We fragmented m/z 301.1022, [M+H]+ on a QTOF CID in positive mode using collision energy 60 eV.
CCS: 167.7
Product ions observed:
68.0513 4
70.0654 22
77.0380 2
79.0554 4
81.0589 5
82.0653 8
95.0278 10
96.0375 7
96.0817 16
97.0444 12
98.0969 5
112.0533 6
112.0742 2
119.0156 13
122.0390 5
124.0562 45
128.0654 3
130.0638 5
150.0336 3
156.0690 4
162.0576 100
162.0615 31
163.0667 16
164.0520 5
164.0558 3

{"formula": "C13H17FN2O3S", "smiles": "CN(CC(=O)Nc1cccc(F)c1)C1CCS(=O)(=O)C1"}
